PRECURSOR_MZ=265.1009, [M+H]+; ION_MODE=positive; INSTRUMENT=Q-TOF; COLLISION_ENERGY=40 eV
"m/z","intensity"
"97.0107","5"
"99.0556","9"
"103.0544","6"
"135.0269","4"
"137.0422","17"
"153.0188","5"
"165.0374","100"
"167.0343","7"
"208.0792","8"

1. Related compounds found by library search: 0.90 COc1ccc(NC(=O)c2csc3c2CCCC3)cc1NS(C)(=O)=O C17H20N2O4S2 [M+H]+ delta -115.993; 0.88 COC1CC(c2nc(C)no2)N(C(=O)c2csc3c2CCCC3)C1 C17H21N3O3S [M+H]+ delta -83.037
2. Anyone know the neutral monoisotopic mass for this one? 264.0932
3. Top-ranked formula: C13H16N2O2S
4. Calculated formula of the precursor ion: C13H17N2O2S+
5. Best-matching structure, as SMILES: O=C1CN(C(=O)c2csc3c2CCCC3)CCN1
